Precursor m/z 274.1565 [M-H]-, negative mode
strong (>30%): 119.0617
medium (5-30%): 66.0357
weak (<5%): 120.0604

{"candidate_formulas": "C8H21N9S (-1.0 ppm), C15H21N3O2 (+1.5 ppm), C10H22ClN7 (+4.6 ppm), C8H18FN9O (+7.1 ppm); 8 CHNOPSFCl formulas within 10 ppm", "formula": "C15H21N3O2", "groups": "amide, pyrimidine", "smiles": "CC1(C)CC(NC(=O)c2cnc(C3CC3)nc2)CCO1", "instrument": "Bruker timsTOF Pro 2", "collision_energy": "60 eV", "ccs": "173.9"}
